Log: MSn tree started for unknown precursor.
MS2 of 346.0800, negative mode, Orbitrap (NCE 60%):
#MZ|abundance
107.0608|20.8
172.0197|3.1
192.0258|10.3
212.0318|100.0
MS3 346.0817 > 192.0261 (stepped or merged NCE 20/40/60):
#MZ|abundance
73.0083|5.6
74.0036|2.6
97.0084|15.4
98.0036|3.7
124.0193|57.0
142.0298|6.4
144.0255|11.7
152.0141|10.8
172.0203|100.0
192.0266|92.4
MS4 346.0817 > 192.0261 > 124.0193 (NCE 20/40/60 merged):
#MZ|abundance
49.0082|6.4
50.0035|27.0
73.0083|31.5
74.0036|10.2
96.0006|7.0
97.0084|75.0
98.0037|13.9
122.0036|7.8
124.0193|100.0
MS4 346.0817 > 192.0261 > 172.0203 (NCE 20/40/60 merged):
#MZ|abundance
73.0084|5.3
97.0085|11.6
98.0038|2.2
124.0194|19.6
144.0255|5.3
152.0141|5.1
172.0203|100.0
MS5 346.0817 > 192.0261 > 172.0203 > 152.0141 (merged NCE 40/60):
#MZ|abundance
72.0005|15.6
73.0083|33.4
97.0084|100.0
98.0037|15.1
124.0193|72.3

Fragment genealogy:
C17H11F3N3O2- -(C7H7FN2O)-> C10H4F2NO- -(CH2F2O)-> C9H2N-
C17H11F3N3O2- -(C7H7FN2O)-> C10H4F2NO- -(FH)-> C10H3FNO- -(FH)-> C10H2NO-
- Ion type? [M-H]-
- What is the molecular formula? C17H12F3N3O2
- Candidate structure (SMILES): Cc1ccnc(NC(=O)c2c[nH]c3c(C(F)(F)F)cccc3c2=O)c1
